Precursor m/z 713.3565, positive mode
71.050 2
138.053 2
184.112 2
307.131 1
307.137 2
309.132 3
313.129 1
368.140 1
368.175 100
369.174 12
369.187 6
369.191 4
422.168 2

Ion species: [2M+Na]+
MolecularFormula: C22H23N3O
Annotation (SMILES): O=C(NCc1cccc2cccnc12)N1CCCC1Cc1ccccc1
MS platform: Bruker timsTOF Pro 2
Collision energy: stepped 20/40/60 eV
CCS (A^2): 261.8
